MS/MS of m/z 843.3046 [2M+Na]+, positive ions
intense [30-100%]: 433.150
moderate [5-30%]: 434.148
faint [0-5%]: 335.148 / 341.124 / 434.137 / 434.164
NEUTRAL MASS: 410.1566
FORMULA: C19H21F3N4O3
INSTRUMENT: Bruker timsTOF Pro 2
COLLISION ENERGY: 60 eV
CCS: 268.2
